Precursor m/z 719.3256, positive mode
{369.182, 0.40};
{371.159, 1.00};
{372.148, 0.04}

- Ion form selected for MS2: [2M+Na]+
- Identify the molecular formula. C18H24N2O5
- Precursor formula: C36H48N4NaO10+
- Which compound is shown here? 2-{4-[2-(cyclohexyloxy)pyridine-4-carbonyl]morpholin-3-yl}acetic acid
- Best-matching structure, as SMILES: O=C(O)CC1COCCN1C(=O)c1ccnc(OC2CCCCC2)c1
- Instrument: Bruker timsTOF Pro 2
- Energy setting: 20/40/60 eV combined
- CCS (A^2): 268.5
